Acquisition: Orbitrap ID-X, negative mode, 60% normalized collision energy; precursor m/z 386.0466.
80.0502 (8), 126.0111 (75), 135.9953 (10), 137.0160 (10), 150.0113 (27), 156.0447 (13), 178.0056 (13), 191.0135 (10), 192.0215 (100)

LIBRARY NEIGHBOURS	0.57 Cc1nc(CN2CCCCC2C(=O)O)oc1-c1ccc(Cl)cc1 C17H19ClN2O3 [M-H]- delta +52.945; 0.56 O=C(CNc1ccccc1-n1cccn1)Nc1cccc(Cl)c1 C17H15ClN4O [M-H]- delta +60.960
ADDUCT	[M-H]-
CANDIDATE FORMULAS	C19H15Cl2N3O2 (-0.7 ppm), C15H15F6NS2 (-2.9 ppm), C20H10ClN5O2 (+4.1 ppm), C13H19ClFNO7S (-4.1 ppm); 87 CHNOPSFCl formulas within 5 ppm
FORMULA	C19H15Cl2N3O2
GROUPS	amide; aniline nitrogen; benzene ring; aryl chloride
SMILES	Cc1cc(C(=CNc2ccc(Cl)cc2)C(=O)Nc2ccc(Cl)cc2)on1
NAME	CCMI
